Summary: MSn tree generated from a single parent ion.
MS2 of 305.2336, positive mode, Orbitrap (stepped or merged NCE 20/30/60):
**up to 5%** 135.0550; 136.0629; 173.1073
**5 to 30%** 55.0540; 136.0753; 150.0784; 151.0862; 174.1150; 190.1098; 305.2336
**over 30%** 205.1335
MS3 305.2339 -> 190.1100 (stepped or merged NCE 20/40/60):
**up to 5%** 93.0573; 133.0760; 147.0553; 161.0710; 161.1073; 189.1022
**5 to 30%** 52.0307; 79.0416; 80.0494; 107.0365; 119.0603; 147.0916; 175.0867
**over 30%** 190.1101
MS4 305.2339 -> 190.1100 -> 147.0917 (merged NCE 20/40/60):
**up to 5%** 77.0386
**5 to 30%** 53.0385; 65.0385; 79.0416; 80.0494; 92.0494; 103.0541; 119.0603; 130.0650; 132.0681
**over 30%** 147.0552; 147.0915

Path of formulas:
C17H29N4O+ -(C6H15N2)-> C11H14N2O+ -(C2H3O)-> C9H11N2+
Precursor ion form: [M+H]+. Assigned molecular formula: C17H28N4O. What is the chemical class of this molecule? Phenylpiperidines. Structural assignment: COc1cc(N2CCC(N3CCN(C)CC3)CC2)ccc1N.
